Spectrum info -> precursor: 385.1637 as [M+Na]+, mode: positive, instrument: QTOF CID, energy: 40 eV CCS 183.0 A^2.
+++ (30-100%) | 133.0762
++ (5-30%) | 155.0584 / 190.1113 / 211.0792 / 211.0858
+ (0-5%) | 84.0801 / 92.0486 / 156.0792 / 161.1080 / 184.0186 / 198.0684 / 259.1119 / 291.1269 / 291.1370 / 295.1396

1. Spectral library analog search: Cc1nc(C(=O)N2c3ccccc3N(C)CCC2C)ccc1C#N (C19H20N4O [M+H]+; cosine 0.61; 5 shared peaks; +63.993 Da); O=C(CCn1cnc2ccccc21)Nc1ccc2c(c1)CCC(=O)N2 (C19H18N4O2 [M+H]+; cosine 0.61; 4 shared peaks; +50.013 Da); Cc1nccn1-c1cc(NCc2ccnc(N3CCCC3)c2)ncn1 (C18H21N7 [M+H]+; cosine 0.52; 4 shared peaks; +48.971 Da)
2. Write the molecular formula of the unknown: C21H22N4O2
3. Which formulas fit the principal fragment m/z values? 291.1269 C17H15N4O+, 211.0858 C13H11N2O+, 190.1113 C11H14N2O+, 155.0584 C8H8N2Na+, 133.0762 C8H9N2+
4. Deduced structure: CC1CN(Cc2nc(CCc3ccccc3)no2)c2ccccc2NC1=O
